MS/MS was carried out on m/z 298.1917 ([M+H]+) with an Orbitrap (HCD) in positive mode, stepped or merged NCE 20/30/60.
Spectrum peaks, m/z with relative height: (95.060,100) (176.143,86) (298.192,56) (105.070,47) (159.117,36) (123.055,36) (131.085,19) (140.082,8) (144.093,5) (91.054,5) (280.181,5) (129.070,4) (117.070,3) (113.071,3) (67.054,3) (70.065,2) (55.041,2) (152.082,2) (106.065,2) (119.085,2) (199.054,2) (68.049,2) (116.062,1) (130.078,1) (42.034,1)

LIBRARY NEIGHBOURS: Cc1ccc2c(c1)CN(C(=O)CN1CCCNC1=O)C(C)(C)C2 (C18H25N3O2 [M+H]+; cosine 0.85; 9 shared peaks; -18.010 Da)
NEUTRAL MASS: 297.1841
FORMULA: C18H23N3O
RDBE: 9
SMILES: Cc1ccc(C2CCCCN2C(=O)Cc2ccn(C)n2)cc1
